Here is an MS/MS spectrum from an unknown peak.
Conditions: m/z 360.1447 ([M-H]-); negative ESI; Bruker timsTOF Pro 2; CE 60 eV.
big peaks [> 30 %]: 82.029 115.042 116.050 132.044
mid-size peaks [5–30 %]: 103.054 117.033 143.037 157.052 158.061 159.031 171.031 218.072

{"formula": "C20H19N5O2", "smiles": "Cc1onc(-c2ccccc2)c1C(=O)Nc1cnc2c(cnn2C(C)C)c1", "name": "5-methyl-3-phenyl-N-[1-(propan-2-yl)-1H-pyrazolo[3,4-b]pyridin-5-yl]-1,2-oxazole-4-carboxamide"}
